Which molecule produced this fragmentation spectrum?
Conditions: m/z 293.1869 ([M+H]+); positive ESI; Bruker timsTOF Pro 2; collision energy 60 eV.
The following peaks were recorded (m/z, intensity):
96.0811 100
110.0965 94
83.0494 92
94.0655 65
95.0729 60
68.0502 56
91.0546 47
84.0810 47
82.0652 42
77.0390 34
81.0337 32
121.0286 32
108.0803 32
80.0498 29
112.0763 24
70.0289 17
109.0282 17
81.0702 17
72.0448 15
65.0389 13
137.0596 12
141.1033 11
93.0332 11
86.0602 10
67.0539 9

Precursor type [M+H]+; M(neutral) = 293.1869 - 1.0073 = 292.1796 Da.
Against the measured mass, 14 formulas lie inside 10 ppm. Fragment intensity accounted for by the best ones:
C9H24N8OS +0.8 ppm, 88%
C16H24N2O3 +3.2 ppm, 100%
C11H22F2N6O -9.2 ppm, 85%
Fragment-based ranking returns C16H24N2O3; error = +3.2 ppm, RDBE = 6.
Main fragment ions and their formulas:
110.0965 C7H12N+, loss of C9H13NO3
96.0811 C6H10N+, loss of C10H15NO3
95.0729 C6H9N+, loss of C10H16NO3
94.0655 C6H8N+, loss of C10H17NO3
91.0546 C7H7+, loss of C9H18N2O3
83.0494 C5H7O+, loss of C11H18N2O2
68.0502 C4H6N+, loss of C12H19NO3
Compound: CCOc1ccccc1OCCN1CC(C)C(C(N)=O)C1; Formula: C16H24N2O3
Stereochemical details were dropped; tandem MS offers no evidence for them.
